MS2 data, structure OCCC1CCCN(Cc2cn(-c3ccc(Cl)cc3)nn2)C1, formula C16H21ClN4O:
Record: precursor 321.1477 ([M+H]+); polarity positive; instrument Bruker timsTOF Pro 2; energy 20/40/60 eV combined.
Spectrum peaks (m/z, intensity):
81.070 | 0.04 [C6H9+] / 101.039 | 0.08 / 102.046 | 0.06 / 111.000 | 0.04 [C6H4Cl+] / 124.113 | 0.05 [C8H14N+] / 128.050 | 0.19 / 129.057 | 0.14 / 142.123 | 1.00 [C8H16NO+] / 164.027 | 0.35 / 166.124 | 0.06 / 293.142 | 0.42 / 321.148 | 1.00 [C16H22ClN4O+]
Collision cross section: 179.9
